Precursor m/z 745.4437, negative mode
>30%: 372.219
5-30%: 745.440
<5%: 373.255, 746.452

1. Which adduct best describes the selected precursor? [2M-H]-
2. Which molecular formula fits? C22H31NO4
3. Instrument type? Bruker timsTOF Pro 2
4. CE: 20 eV
5. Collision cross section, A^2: 274.6
